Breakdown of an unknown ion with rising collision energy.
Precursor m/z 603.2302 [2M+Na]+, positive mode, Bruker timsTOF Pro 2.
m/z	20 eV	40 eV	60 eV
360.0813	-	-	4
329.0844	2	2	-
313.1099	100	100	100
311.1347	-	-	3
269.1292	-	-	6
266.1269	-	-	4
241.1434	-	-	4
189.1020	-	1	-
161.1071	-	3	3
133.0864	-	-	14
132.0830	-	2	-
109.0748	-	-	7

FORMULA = C14H18N4OS
SMILES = O=C(CCc1cccs1)N1CCC(c2nnc[nH]2)CC1
